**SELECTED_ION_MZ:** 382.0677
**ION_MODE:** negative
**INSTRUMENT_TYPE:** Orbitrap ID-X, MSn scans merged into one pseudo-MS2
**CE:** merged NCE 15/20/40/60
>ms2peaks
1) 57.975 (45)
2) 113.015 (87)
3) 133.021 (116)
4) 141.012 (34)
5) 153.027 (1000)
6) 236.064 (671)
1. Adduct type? [M+HCOO]-
2. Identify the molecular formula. C15H13F2N3O2S
3. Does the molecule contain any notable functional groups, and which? amide, thioether, benzene ring, pyrimidine, aryl fluoride
4. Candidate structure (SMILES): Cc1cc(=O)n2c(n1)SCC2CC(=O)Nc1ccc(F)c(F)c1
